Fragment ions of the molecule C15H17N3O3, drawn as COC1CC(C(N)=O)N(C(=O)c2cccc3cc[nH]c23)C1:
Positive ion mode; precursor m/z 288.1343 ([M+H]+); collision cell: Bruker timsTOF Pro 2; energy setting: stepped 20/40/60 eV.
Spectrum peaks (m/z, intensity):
strong (>30%) | 144.0447 [C9H6NO+]
medium (5-30%) | 89.0379 / 116.0451 / 116.0493 [C8H6N+] / 243.1091
